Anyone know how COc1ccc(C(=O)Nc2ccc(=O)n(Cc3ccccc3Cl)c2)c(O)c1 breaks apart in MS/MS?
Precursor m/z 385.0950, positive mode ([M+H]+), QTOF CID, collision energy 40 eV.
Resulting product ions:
peakList = [(89.0386,0.03),(125.0155,1.00),(151.0391,0.06),(235.0637,0.05)]
Collision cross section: 192.0
